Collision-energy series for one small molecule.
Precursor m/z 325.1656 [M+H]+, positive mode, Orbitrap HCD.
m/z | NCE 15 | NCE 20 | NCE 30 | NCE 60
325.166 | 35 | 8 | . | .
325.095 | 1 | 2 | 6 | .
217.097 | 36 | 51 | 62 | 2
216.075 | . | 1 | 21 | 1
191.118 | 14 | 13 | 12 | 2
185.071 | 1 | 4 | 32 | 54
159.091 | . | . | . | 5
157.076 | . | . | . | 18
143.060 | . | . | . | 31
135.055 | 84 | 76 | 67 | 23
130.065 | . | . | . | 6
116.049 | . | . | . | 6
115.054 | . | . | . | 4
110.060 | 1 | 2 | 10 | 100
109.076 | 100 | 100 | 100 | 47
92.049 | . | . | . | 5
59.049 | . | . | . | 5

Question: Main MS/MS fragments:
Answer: 217.097 C12H13N2O2+, 191.118 C11H15N2O+, 185.071 C11H9N2O+, 157.076 C10H9N2+, 143.060 C9H7N2+, 135.055 C7H7N2O+, 109.076 C6H9N2+
Question: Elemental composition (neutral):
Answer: C18H20N4O2
Question: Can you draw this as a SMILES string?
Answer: COCCn1cc(NC(=O)NCc2ccccn2)c2ccccc21
